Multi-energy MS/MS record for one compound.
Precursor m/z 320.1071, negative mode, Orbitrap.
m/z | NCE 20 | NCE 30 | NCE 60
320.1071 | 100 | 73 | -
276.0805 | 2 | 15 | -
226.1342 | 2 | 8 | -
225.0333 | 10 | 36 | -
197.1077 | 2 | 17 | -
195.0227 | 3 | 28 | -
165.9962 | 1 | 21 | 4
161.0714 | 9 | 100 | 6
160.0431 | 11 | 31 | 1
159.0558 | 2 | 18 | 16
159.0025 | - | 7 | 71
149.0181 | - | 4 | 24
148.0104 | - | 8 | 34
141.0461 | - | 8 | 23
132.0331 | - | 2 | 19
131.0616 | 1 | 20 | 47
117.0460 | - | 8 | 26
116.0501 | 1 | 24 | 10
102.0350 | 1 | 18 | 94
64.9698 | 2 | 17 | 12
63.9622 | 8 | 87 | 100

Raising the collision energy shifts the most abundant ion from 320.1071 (C15H18N3O3S-) to 63.9622 (O2S-).
{"adduct": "[M-H]-", "fragments": "276.0805 C13H14N3O2S-; 225.0333 C9H9N2O3S-; 195.0227 C8H7N2O2S-; 165.9962 C7H4NO2S-; 161.0714 C9H9N2O-; 160.0431 C6H10NO2S-; 159.0558 C9H7N2O-; 159.0025 C8H3N2S-", "formula": "C15H19N3O3S", "smiles": "OCCNc1cc(C#N)ccc1S(=O)(=O)N1CCCC2CC21"}
